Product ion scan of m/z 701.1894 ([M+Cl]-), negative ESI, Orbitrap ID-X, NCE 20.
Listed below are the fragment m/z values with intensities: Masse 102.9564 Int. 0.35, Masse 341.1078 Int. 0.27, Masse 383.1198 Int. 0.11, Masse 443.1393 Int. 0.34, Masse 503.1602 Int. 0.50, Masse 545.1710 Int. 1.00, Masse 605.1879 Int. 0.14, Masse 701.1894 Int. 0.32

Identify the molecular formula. C24H42O21. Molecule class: Carbohydrates and carbohydrate conjugates. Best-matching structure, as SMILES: OCC1OC(OCC2OC(OCC3OC(OCC4OC(O)C(O)C(O)C4O)C(O)C(O)C3O)C(O)C(O)C2O)C(O)C(O)C1O. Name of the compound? Isomaltotetraose. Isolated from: Lentinula edodes.
